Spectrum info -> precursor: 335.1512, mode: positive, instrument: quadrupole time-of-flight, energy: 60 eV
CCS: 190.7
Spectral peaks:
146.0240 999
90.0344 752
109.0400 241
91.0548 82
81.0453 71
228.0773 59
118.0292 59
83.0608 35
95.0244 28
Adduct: [M+H]+. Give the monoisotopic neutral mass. 334.1430. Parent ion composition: C19H19N4O2+. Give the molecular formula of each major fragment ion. 228.0773 C12H10N3O2+, 146.0240 C8H4NO2+, 118.0292 C7H4NO+, 109.0400 C5H5N2O+, 91.0548 C7H7+, 90.0344 C6H4N+, 83.0608 C4H7N2+, 81.0453 C4H5N2+. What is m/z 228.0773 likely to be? C12H10N3O2+. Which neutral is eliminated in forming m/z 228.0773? C7H9N. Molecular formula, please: C19H18N4O2. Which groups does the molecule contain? amide, benzene ring, imidazole. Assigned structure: Cc1cccc(NC(=O)c2ccccc2NC(=O)c2cncn2C)c1.
